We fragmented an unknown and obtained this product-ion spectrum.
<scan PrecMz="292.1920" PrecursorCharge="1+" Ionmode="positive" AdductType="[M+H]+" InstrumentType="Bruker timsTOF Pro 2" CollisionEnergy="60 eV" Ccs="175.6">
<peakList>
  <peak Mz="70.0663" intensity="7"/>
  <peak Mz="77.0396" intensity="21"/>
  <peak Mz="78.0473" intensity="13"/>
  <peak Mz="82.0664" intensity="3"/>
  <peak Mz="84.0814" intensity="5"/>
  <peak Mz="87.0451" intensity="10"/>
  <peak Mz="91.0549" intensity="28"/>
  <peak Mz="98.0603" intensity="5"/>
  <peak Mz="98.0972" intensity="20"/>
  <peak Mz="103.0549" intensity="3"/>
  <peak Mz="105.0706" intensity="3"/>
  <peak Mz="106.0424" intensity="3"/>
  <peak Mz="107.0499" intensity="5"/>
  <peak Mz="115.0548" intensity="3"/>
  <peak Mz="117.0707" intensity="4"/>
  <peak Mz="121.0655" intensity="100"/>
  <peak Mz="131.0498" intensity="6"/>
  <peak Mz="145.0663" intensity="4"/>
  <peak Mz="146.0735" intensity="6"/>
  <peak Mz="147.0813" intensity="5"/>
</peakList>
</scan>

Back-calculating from [M+H]+, 292.1920 - 1.0073 yields a neutral mass of 291.1847 Da.
How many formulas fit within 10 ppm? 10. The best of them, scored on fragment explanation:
C15H22FN5 -4.1 ppm, 39%
C17H25NO3 +4.4 ppm, 96%
C11H26N5O2P +7.9 ppm, 24%
C10H22FN7O2 +9.7 ppm, 23%
Peak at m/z 121.0655: consistent with C8H9O+ from C17H25NO3, impossible for C15H22FN5.
Top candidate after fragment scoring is C17H25NO3 at +4.4 ppm with RDBE 6.
Top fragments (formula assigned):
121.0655 C8H9O+, loss of C9H17NO2; methoxybenzyl
98.0972 C6H12N+, loss of C11H14O3
91.0549 C7H7+, loss of C10H19NO3; benzyl/tropylium
87.0451 C4H7O2+, loss of C13H19NO
78.0473 C6H6+, loss of C11H20NO3
77.0396 C6H5+, loss of C11H21NO3; phenyl
70.0663 C4H8N+, loss of C13H18O3
Proposed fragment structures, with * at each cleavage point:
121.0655 *Cc1ccc(OC)cc1
91.0549 *Cc1ccc(*)cc1
87.0451 *CCCC(=O)O
78.0473 *c1ccc(*)cc1
The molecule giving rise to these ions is C1CN(CCCC(=O)O)CCC1Cc1ccc(OC)cc1 (C17H25NO3).
